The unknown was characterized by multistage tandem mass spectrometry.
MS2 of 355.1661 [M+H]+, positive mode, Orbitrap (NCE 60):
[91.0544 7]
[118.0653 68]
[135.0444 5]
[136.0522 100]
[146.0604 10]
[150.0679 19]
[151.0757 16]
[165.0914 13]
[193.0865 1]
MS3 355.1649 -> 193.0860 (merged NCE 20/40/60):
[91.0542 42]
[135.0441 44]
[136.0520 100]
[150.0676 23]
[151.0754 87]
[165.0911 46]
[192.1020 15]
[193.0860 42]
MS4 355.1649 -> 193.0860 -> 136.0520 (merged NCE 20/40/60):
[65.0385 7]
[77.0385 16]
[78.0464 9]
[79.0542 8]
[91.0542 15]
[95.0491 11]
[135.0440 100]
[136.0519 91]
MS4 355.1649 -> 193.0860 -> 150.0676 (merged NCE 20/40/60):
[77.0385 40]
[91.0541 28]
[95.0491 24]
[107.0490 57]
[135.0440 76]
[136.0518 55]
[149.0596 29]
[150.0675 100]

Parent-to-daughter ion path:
C20H23N2O4+ -(C9H10N2O)-> C11H13O3+ -(C3H5O)-> C8H8O2+
C20H23N2O4+ -(C9H10N2O)-> C11H13O3+ -(C2H3O)-> C9H10O2+
Question: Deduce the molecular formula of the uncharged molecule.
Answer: C20H22N2O4
Question: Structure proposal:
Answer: COc1cccc(CCC(=O)NC2Cc3ccccc3NC2=O)c1OC
